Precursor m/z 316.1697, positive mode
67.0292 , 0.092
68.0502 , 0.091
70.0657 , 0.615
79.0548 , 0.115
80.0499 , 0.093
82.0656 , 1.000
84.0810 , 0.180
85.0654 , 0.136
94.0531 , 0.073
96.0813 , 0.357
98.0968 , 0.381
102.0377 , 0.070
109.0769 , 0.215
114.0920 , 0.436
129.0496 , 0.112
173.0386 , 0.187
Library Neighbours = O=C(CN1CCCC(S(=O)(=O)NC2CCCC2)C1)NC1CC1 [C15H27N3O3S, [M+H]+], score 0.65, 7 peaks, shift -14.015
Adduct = [M+H]+
Candidate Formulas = C11H26FN3O4S (-1.2 ppm), C14H25N3O3S (+2.4 ppm), C9H26ClN7OS (+5.1 ppm), C12H22FN7S (-5.5 ppm), C15H26NO4P (+7.9 ppm); 29 CHNOPSFCl formulas within 10 ppm
Formula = C14H25N3O3S
Smiles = CCOCC1CCCN(S(=O)(=O)c2c[nH]c(C(C)C)n2)C1
Name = 3-(ethoxymethyl)-1-{[2-(propan-2-yl)-1H-imidazol-4-yl]sulfonyl}piperidine
Instrument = Bruker timsTOF Pro 2
Collision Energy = 60 eV
Ccs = 169.2
